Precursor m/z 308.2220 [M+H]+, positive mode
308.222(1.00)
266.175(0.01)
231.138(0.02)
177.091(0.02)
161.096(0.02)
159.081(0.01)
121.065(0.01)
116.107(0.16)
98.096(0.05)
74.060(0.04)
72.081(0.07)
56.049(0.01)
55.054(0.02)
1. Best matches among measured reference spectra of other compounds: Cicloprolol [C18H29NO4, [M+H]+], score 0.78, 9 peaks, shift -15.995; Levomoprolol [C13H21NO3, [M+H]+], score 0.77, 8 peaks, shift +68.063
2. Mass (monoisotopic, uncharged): 307.2147
3. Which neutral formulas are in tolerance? C18H29NO3 (-0.1 ppm), C16H31F2NS (+0.6 ppm), C13H30ClN5O (+2.7 ppm), C15H30FNO4 (-3.8 ppm), C11H26FN7O2 (+5.0 ppm); 7 CHNOPSFCl formulas within 5 ppm
4. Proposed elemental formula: C18H29NO3
5. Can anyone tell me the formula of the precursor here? C18H30NO3+
6. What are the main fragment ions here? 116.107 C6H14NO+; 98.096 C6H12N+; 72.081 C4H10N+
7. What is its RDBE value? 5
8. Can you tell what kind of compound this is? Benzenoids > Phenols > Tyrosols and derivatives
9. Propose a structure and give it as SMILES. CC(C)NCC(O)COc1ccc(CCOCC2CC2)cc1
10. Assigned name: Levobetaxolol
11. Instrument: Orbitrap ID-X
12. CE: NCE 20%
